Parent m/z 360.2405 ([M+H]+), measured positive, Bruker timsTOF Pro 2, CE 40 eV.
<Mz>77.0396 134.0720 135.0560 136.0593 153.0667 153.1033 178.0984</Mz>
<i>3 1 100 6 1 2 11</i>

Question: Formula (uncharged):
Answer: C19H29N5O2
Question: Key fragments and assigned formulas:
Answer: 178.0984 C9H12N3O+; 135.0560 C7H7N2O+
Question: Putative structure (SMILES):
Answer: o1nc(C(C)(C)C)nc1C(C)NC(=O)c1cc(C2CC2)n(C(C)(C)C)n1
